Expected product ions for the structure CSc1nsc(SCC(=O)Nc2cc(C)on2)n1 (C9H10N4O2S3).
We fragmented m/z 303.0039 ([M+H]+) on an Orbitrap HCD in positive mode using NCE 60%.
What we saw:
[43.0178, 3%] [44.9793, 6%] [54.0337, 3%] [74.0057, 5%] [84.0442, 2%] [99.0551, 8%] [103.9621, 100%] [176.9611, 5%]
